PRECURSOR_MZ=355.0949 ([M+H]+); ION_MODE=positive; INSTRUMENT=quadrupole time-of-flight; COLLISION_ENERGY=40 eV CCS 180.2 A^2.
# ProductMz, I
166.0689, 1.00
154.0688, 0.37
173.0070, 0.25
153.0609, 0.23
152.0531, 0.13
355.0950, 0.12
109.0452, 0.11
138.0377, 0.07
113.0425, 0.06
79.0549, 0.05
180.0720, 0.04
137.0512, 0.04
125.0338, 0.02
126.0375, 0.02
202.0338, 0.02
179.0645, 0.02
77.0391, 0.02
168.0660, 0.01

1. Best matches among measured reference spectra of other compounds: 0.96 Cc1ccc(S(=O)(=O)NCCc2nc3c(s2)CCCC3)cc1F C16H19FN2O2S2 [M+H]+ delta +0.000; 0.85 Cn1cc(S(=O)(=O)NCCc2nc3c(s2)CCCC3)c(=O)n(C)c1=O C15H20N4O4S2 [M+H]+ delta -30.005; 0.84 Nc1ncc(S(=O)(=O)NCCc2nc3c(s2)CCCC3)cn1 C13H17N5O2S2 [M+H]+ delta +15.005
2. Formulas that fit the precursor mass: C14H13F3N6S (+0.5 ppm), C16H19FN2O2S2 (+1.2 ppm), C13H12F2N6O4 (-3.3 ppm), C11H23Cl2F2N2O2P (+9.6 ppm); 127 CHNOPSFCl formulas within 10 ppm
3. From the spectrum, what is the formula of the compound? C16H19FN2O2S2
4. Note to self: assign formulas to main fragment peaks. 173.0070 C7H6FO2S+; 166.0689 C9H12NS+; 154.0688 C8H12NS+; 153.0609 C8H11NS+; 152.0531 C8H10NS+
5. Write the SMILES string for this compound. Cc1ccc(F)c(S(=O)(=O)NCCc2nc3c(s2)CCCC3)c1
6. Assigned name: 2-fluoro-5-methyl-N-[2-(4,5,6,7-tetrahydro-1,3-benzothiazol-2-yl)ethyl]benzene-1-sulfonamide
